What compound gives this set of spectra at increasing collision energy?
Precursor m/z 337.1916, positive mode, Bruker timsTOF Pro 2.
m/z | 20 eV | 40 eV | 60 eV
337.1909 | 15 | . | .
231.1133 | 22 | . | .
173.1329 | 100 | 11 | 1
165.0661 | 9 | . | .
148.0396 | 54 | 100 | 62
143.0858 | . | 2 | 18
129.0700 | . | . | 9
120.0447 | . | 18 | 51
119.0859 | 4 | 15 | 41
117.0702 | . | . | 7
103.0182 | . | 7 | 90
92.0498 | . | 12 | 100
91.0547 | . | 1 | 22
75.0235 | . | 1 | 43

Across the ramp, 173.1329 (C13H17+) is the base peak at the low end and 92.0498 (C6H6N+) at the high end.
ADDUCT: [M+H]+
FRAGMENTS: 231.1133 C13H15N2O2+; 173.1329 C13H17+; 148.0396 C8H6NO2+; 143.0858 C11H11+; 120.0447 C7H6NO+; 119.0859 C9H11+; 103.0182 C7H3O+; 92.0498 C6H6N+
FORMULA: C21H24N2O2
NAME: 3-[2-(2,3-dimethylphenyl)piperidine-1-carbonyl]benzamide
SMILES: c1cc(C(N)=O)cc(C(=O)N2CCCCC2c2cccc(C)c2C)c1
